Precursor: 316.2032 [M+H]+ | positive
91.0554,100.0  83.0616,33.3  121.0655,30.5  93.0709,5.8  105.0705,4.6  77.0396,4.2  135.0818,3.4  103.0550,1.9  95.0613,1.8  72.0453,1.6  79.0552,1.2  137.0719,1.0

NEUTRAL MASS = 315.1947
FORMULA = C18H25N3O2
PRECURSOR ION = C18H26N3O2+
FRAGMENTS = 121.0655 C8H9O+; 105.0705 C8H9+; 93.0709 C7H9+; 91.0554 C7H7+; 83.0616 C4H7N2+
SMILES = COc1ccccc1CC(C)(C)NC(=O)CCn1cc(C)cn1
NAME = N-[1-(2-methoxyphenyl)-2-methylpropan-2-yl]-3-(4-methyl-1H-pyrazol-1-yl)propanamide
INSTRUMENT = Bruker timsTOF Pro 2
COLLISION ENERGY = 60 eV
